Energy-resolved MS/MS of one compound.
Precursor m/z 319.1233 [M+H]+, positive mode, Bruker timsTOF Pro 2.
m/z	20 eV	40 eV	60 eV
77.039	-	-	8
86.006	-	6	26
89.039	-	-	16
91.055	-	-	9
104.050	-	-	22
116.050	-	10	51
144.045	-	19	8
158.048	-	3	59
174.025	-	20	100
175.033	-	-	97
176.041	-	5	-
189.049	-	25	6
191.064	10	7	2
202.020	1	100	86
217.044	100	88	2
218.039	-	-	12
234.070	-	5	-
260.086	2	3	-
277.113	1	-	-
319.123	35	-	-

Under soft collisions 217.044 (C11H9N2OS+) leads; under hard collisions 174.025 (C9H6N2S+) leads.
formula	C15H18N4O2S
smiles	CSc1ncc(C(=O)NCCNC(C)=O)n1-c1ccccc1
